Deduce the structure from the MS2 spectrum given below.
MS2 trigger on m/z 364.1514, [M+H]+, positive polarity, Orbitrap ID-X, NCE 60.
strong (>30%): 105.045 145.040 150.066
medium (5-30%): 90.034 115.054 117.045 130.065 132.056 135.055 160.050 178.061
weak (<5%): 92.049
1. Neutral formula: C18H17N7O2
2. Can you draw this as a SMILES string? NC(=O)C1Cc2ccccc2CN1C(=O)c1cccc(-n2nnnc2N)c1
